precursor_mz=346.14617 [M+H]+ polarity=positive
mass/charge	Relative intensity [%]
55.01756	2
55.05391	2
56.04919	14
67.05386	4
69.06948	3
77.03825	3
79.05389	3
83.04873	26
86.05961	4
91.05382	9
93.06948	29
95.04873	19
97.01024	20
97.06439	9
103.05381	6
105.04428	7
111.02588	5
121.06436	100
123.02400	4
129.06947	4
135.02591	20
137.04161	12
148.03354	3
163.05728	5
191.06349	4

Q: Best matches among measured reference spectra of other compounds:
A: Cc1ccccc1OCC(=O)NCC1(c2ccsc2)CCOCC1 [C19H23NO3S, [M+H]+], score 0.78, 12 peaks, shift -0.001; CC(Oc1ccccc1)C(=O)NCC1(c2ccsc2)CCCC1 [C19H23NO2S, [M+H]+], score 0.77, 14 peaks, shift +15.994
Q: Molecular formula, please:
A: C19H23NO3S
Q: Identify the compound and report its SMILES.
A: CC(Oc1ccccc1)C(=O)NCC1(c2cccs2)CCOCC1
Q: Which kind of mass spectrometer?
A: Orbitrap ID-X
Q: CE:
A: 60% (normalized)
